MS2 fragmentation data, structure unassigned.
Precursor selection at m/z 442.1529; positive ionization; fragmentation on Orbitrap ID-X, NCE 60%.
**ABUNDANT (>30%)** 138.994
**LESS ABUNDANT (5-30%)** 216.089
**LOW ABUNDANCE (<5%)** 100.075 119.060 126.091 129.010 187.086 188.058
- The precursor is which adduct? [M+H]+
- Molecular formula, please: C23H24ClN3O4
- Elucidated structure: O=C1C(=O)N(CCCN2CCOCC2)C(c2cccnc2)C1=C(O)c1ccc(Cl)cc1
